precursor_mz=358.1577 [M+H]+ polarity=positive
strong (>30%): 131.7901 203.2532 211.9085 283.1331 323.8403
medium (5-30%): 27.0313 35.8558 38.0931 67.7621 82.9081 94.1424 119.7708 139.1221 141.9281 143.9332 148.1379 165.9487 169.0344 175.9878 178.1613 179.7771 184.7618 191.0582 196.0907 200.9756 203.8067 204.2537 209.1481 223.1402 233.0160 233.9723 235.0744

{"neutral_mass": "357.1500", "formula": "C16H21F2N3O4", "fragments": "169.0344 C8H5F2NO+", "smiles": "CNC(=O)OCC1CCCCN1C(=O)c1cccc(OCC(F)F)n1", "instrument": "Bruker timsTOF Pro 2", "collision_energy": "20 eV", "ccs": "265.3"}
